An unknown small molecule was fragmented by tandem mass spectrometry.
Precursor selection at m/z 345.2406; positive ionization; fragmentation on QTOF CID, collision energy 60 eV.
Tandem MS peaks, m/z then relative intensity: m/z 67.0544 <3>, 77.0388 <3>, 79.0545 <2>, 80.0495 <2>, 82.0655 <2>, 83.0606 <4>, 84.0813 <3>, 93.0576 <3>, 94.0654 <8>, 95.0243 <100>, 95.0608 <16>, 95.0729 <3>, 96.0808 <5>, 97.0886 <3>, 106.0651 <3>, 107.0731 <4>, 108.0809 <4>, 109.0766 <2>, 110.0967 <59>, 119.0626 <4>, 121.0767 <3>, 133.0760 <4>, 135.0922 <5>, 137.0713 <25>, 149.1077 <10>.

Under [M+H]+, neutral M equals 345.2406 - 1.0073 = 344.2333 Da.
We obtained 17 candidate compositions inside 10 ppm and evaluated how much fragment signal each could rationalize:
C15H29FN6O2 -0.8 ppm, 99%
C16H33N4O2P -2.3 ppm, 99%
C18H28N6O +2.5 ppm, 98%
Tied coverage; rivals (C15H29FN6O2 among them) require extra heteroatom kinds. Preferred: C18H28N6O, +2.5 ppm, RDBE 8.
Fragments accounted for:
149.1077 C9H13N2+, loss of C9H16N4O
137.0713 C7H9N2O+, loss of C11H20N4
135.0922 C8H11N2+, loss of C10H18N4O
119.0626 C7H7N2+, loss of C11H22N4O
110.0967 C7H12N+, loss of C11H17N5O
96.0808 C6H10N+, loss of C12H19N5O
95.0608 C5H7N2+, loss of C13H22N4O
95.0243 C4H3N2O+, loss of C14H26N4
94.0654 C6H8N+, loss of C12H21N5O
Portions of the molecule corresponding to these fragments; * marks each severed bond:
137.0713 *C(=O)c1ccn(C(C)C)n1
110.0967 *CC1CCCN(C)C1*
96.0808 *C1CCCN(C)C1*
95.0243 *C(=O)c1ccn(*)n1
Final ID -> C1(c2ccnn2C)C(CNC(=O)c2ccn(C(C)C)n2)CCCN1C | C18H28N6O
A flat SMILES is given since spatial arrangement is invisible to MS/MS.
